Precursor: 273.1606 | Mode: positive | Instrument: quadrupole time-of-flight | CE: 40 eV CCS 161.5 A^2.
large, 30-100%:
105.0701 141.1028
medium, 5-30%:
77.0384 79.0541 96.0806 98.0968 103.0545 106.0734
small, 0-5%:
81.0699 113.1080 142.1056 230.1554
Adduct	[M+H-NH3]+
Formula	C16H23N3O2
Name	({1-[2-(3-methylphenyl)acetyl]piperidin-2-yl}methyl)urea
Smiles	Cc1cccc(CC(=O)N2CCCCC2CNC(N)=O)c1
